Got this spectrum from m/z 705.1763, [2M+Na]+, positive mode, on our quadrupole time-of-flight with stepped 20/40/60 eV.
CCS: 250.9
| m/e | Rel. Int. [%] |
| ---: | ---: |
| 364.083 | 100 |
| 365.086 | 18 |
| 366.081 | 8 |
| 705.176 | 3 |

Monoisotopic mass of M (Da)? 341.0933. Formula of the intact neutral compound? C15H19NO6S.
